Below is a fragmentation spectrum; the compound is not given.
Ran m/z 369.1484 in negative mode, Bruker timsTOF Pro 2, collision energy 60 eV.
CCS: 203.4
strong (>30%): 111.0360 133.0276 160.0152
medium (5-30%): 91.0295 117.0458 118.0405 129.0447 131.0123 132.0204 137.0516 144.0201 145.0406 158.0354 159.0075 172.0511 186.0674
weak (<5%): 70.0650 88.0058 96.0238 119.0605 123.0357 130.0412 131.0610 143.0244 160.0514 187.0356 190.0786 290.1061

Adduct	[M-H]-
Neutral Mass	370.1554
Precursor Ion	C18H18FN6O2-
Fragments	160.0152 C7H2N3O2-, 117.0458 C7H5N2-, 111.0360 C5H4FN2-
Formula	C18H19FN6O2
Rdbe	12
Groups	methoxy; aniline nitrogen; nitrile; urea; pyridine; aryl fluoride
Smiles	COc1ncc(NC(=O)N2CCCN(c3ncccc3F)CC2)cc1C#N
Name	N-(5-cyano-6-methoxypyridin-3-yl)-4-(3-fluoropyridin-2-yl)-1,4-diazepane-1-carboxamide
